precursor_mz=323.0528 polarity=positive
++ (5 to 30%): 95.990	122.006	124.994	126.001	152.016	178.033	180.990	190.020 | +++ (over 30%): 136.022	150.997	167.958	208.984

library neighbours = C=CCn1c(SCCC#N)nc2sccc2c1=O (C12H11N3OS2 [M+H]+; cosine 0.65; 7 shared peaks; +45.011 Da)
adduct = [M+H]+
neutral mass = 322.0446
formula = C14H14N2O3S2
fragments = 208.984 C8H5N2OS2+; 190.020 C9H6N2OS+; 180.990 C7H5N2S2+; 167.958 C6H2NOS2+; 150.997 C6H3N2OS+
groups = lactone, thioether, thiophene, pyrimidine
smiles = O=c1c2sccc2nc(SC2CC(C)OC2=O)n1CC=C
instrument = Bruker timsTOF Pro 2
collision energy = 60 eV
ccs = 167.2
